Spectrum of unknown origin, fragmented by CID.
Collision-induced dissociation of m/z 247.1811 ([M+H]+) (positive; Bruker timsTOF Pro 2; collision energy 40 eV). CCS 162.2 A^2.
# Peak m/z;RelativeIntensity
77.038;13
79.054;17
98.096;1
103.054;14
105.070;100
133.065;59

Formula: C15H22N2O
Smiles: Cc1cc(C)cc(C(=O)N2CCC(CN)CC2)c1
